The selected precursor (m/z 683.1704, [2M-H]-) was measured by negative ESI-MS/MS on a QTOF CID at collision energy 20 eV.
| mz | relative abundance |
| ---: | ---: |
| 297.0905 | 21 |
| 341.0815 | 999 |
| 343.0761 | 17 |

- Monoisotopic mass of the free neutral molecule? 342.0886
- What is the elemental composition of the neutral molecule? C14H18N2O6S
- Which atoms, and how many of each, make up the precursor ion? C28H35N4O12S2-
- Fragment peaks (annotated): 341.0815 C14H17N2O6S-
- Which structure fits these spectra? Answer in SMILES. Cc1cc(C(N)=O)cc(S(=O)(=O)N2CCOCC2CC(=O)O)c1
